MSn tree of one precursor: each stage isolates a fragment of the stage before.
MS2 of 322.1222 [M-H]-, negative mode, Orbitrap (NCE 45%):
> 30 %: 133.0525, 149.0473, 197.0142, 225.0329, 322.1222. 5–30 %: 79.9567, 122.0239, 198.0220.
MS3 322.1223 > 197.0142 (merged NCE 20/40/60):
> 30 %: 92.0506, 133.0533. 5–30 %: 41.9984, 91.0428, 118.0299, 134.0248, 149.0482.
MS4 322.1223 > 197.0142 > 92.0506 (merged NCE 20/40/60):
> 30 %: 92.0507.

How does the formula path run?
C15H20N3O3S- -(C7H13N2)-> C8H7NO3S- -(C2HO3S)-> C6H6N-
Q: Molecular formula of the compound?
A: C15H21N3O3S
Q: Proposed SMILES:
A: CC(=O)Nc1ccc(S(=O)(=O)N2CC(N3CCCC3)C2)cc1
